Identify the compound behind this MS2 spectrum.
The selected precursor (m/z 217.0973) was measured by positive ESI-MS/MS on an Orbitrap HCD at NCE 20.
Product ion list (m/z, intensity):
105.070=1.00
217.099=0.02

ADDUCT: [M+H]+
NEUTRAL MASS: 216.0899
FRAGMENTS: 105.070 C8H9+
FORMULA: C12H12N2O2
RDBE: 8
SMILES: Cc1cccc(Cn2cc(C(=O)O)cn2)c1
NAME: 1-(3-methylbenzyl)-1H-pyrazole-4-carboxylic acid
